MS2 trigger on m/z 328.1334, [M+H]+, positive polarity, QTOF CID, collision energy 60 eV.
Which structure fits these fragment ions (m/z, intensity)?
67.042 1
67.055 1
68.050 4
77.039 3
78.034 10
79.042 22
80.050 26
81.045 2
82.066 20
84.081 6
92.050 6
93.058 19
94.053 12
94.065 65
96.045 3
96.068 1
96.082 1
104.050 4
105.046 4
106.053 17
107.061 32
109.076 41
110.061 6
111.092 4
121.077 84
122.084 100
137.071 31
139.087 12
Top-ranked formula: C14H21N3O4S
Putative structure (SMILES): CN(C)c1ccc(S(=O)(=O)N2CCCCC2CC(=O)O)cn1
Which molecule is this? 2-(1-{[6-(dimethylamino)pyridin-3-yl]sulfonyl}piperidin-2-yl)acetic acid
